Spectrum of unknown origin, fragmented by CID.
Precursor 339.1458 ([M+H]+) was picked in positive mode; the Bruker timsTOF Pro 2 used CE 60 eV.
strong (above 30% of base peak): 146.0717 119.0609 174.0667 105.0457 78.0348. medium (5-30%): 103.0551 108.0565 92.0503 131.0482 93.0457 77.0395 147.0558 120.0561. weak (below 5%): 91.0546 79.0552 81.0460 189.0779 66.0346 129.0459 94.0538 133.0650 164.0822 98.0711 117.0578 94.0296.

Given [M+H]+, one obtains M = 339.1458 - 1.0073 = 338.1385 Da.
Entry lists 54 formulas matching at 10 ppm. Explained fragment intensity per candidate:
C11H18N10OS -0.2 ppm, 100%
C18H18N4O3 +1.9 ppm, 100%
C16H15FN8 -5.5 ppm, 100%
Both C18H18N4O3 and C16H15FN8 annotate the same product ions, yet the formula is C18H18N4O3 (+1.9 ppm, RDBE 12).
Given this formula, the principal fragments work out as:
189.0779 C9H9N4O+, loss of C9H10O2
174.0667 C9H8N3O+, loss of C9H11NO2
146.0717 C8H8N3+, loss of C10H11NO3
131.0482 C9H7O+, loss of C9H12N4O2
103.0551 C8H7+, loss of C10H12N4O3
91.0546 C7H7+, loss of C11H12N4O3; benzyl/tropylium
79.0552 C6H7+, loss of C12H12N4O3
77.0395 C6H5+, loss of C12H14N4O3; phenyl
Here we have 3-({2,7-dimethylpyrazolo[1,5-a]pyrimidin-6-yl}formamido)-2-phenylpropanoic acid, C18H18N4O3, whose SMILES is Cc1cc2ncc(C(=O)NCC(C(=O)O)c3ccccc3)c(C)n2n1.
